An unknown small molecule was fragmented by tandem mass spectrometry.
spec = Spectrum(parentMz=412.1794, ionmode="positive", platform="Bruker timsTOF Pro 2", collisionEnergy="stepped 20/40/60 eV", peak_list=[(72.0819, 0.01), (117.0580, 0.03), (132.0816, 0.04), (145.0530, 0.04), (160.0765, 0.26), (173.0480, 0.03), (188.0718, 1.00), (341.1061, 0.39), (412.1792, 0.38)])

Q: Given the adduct [M+H]+, what is the neutral mass? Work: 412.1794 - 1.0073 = 411.1721 Da.
10 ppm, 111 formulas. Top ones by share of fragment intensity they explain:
C20H29NO6S +1.4 ppm, 100%
C23H26ClN3O2 +1.9 ppm, 100%
C22H26N3O3P +2.3 ppm, 100%
Coverage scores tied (C23H26ClN3O2, C20H29NO6S); formula set to C23H26ClN3O2 (+1.9 ppm, RDBE 12).
Key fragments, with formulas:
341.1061 C19H18ClN2O2+, loss of pyrrolidine (C4H9N)
188.0718 C11H10NO2+, loss of C12H17ClN2
160.0765 C10H10NO+, loss of C13H17ClN2O
132.0816 C9H10N+, loss of C14H17ClN2O2
117.0580 C8H7N+, loss of C15H20ClN2O2
The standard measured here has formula C23H26ClN3O2 and structure C1CCN(C(CNC(=O)c2ccc3c(c2)NC(=O)C3(C)C)c2ccccc2Cl)C1.
